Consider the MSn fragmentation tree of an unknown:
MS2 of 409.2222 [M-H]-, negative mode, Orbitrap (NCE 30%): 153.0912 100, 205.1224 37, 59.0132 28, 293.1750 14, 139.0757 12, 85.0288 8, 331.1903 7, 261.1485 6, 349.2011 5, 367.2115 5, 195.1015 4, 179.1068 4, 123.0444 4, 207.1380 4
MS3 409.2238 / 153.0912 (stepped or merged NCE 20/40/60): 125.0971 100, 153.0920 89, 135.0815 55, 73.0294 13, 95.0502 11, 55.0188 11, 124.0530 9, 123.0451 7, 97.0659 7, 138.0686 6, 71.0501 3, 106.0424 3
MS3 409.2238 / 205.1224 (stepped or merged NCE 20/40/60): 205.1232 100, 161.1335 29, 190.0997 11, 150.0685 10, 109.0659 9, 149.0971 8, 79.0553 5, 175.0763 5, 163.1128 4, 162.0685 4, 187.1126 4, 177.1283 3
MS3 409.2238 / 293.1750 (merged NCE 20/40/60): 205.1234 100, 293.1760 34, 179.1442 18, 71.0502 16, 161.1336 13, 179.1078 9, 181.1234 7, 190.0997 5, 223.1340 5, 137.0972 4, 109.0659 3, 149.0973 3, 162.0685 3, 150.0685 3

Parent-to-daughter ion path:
C22H33O7-, minus C13H20O5 gives C9H13O2-
C22H33O7-, minus C9H16O5 gives C13H17O2-
C22H33O7-, minus C5H8O3 gives C17H25O4-
Formula	C22H34O7
Np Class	Terpenoids > Diterpenoids
Smiles	C=CC1(C)CC(=O)C2(O)C(C)(O1)C(O)C(OC(C)=O)C1C(C)(C)CCC(O)C12C
Name	Isoforskolin
Reported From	Excoecaria cochinchinensis
